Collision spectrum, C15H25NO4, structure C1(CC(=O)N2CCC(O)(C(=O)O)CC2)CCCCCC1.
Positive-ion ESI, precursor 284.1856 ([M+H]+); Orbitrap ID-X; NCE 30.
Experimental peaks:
```text
69.0695 ... 18 C5H9+
110.0596 ... 2 C6H8NO+
111.1164 ... 11 C8H15+
128.0701 ... 7 C6H10NO2+
139.1113 ... 4 C9H15O+
146.0807 ... 100 C6H12NO3+
284.1858 ... 8 C15H26NO4+
```
